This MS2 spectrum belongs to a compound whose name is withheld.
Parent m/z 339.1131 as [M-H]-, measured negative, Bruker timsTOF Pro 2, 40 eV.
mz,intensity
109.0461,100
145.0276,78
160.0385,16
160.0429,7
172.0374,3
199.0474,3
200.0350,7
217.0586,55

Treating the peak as [M-H]- leaves a neutral of 339.1131 + 1.0073 = 340.1204 Da.
Candidates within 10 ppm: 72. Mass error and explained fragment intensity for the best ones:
C12H22F2N4OS2 +0.2 ppm, 100%
C12H14F2N8O2 -1.2 ppm, 100%
C17H16F4N2O +1.5 ppm, 100%
C15H13FN8O +2.2 ppm, 100%
C17H19F3N2S -5.1 ppm, 100%
Tie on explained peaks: C17H16F4N2O vs C12H14F2N8O2. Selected C17H16F4N2O at +1.5 ppm, RDBE 9.
Fragments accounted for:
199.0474 C9H6F3N2-, loss of C8H9FO
160.0385 C7H5F3N-, loss of C10H10FNO
145.0276 C7H4F3-, loss of C10H11FN2O
109.0461 C7H6F-, loss of C10H9F3N2O
The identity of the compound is O=C(CNc1cccc(C(F)(F)F)c1)NCCc1ccc(F)cc1, formula C17H16F4N2O.
